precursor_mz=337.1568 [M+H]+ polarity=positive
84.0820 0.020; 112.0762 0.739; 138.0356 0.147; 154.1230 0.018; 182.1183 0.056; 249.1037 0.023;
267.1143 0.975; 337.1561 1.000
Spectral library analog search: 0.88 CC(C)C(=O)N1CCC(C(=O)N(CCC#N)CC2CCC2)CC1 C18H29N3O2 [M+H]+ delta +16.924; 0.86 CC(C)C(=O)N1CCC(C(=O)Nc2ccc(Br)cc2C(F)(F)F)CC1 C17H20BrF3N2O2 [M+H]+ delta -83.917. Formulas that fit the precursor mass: C12H24F4N2O2S (+0.2 ppm), C19H25ClO3 (+0.9 ppm), C17H21FN2O4 (+2.9 ppm); 52 CHNOPSFCl formulas within 10 ppm. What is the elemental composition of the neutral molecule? C17H21FN2O4. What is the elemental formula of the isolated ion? C17H22FN2O4+. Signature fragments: 84.0820 = tetrahydropyridinium (piperidine type). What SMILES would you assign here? CC(C)C(=O)N1CCC(C(=O)Nc2ccc(C(=O)O)cc2F)CC1. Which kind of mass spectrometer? Bruker timsTOF Pro 2. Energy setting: 20 eV. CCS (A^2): 184.9.
